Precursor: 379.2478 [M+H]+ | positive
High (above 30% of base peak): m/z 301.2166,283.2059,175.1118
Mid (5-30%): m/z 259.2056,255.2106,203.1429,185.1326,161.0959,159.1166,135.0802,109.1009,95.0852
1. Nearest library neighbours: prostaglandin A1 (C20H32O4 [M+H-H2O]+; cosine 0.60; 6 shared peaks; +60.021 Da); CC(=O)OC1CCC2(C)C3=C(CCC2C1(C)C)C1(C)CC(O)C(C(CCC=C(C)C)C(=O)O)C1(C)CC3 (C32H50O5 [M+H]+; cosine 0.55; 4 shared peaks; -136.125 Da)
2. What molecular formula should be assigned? C22H34O5
3. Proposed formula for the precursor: C22H35O5+
4. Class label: Diterpenoids
5. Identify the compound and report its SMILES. CC(=O)OCC1=CC(=O)CC2C1(C)CCC(C)C2(C)CCC(C)CC(=O)O
6. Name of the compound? 5-[5-(acetyloxymethyl)-1,2,4a-trimethyl-7-oxo-3,4,8,8a-tetrahydro-2H-naphthalen-1-yl]-3-methylpentanoic acid
7. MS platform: Orbitrap ID-X
8. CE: NCE 30%
